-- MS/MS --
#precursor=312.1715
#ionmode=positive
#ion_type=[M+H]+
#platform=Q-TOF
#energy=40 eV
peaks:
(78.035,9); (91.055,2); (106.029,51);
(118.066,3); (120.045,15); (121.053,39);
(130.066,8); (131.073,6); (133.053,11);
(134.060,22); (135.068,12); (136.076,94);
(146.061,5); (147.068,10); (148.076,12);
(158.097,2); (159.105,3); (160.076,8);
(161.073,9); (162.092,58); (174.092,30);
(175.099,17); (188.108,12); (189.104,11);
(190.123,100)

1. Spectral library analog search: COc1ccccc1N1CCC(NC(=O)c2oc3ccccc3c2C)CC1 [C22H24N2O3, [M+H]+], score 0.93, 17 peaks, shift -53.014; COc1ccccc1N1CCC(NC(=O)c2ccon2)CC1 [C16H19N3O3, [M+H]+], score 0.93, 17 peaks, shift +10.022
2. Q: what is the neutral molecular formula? C18H21N3O2
3. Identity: N-[1-(2-methoxyphenyl)piperidin-4-yl]pyridine-3-carboxamide
4. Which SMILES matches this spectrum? COc1ccccc1N1CCC(NC(=O)c2cccnc2)CC1
